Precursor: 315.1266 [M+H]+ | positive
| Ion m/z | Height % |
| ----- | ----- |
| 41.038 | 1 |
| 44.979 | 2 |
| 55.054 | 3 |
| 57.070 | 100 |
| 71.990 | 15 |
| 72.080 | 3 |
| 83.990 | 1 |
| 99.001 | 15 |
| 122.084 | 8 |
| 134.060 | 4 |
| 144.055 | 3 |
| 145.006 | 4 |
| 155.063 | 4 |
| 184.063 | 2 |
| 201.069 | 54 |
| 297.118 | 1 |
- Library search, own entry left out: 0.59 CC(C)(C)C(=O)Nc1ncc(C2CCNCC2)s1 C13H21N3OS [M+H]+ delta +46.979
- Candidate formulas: C13H16F2N4O3 (+0.9 ppm), C18H19ClN2O (+2.3 ppm), C9H15FN10S (+2.3 ppm), C16H18N4OS (-2.6 ppm), C12H21ClF2N2O3 (-4.9 ppm); 23 CHNOPSFCl formulas within 5 ppm
- What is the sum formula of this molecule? C16H18N4OS
- Annotated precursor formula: C16H19N4OS+
- Peak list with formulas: 155.063 C7H11N2S+, 99.001 C3H3N2S+, 57.070 C4H9+
- Any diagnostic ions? 57.070 = butyl cation
- Annotation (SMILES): CC(C)CNc1nc(C(=O)Nc2cccc3[nH]ccc23)cs1
- Instrument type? Orbitrap ID-X
- Energy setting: 60% (normalized)
